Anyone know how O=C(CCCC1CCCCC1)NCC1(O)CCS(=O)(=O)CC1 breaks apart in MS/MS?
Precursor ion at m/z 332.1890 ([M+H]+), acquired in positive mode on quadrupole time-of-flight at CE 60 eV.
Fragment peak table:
m/z:65.038, rel:7, id:C5H5+ / m/z:67.054, rel:42, id:C5H7+ / m/z:69.070, rel:7, id:C5H9+ / m/z:77.038, rel:78, id:C6H5+ / m/z:79.054, rel:98, id:C6H7+ / m/z:81.070, rel:72, id:C6H9+ / m/z:82.065, rel:17, id:C5H8N+ / m/z:91.054, rel:55, id:C7H7+ / m/z:93.070, rel:100, id:C7H9+ / m/z:96.081, rel:2, id:C6H10N+ / m/z:105.070, rel:11, id:C8H9+ / m/z:107.086, rel:35, id:C8H11+ / m/z:109.101, rel:5, id:C8H13+ / m/z:135.117, rel:20, id:C10H15+ / m/z:145.032, rel:6, id:C6H9O2S+ / m/z:162.058, rel:16, id:C6H12NO2S+
